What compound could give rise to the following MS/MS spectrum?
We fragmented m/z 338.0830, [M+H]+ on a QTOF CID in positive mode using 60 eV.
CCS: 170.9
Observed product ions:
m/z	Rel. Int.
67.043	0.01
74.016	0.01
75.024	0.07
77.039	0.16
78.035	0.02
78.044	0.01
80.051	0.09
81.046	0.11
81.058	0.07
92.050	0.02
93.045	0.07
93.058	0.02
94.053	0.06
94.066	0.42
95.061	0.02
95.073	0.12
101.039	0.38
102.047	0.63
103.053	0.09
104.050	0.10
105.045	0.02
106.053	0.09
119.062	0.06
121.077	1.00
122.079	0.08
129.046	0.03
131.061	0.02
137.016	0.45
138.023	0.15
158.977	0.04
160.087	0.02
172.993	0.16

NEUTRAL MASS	337.0749
PRECURSOR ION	C16H18Cl2N3O+
FORMULA	C16H17Cl2N3O
RDBE	9
SMILES	O=C(NCCc1ccc(Cl)cc1Cl)C1CCCc2[nH]ncc21
